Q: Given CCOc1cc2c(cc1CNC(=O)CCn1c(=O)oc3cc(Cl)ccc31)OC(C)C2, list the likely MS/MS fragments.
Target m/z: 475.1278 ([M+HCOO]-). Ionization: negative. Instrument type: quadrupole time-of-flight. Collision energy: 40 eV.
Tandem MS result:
161.060:6[C10H9O2-] 167.986:100[C7H3ClNO2-] 196.017:18[C9H7ClNO2-] 232.097:13[C13H14NO3-] 260.130:3[C15H18NO3-]
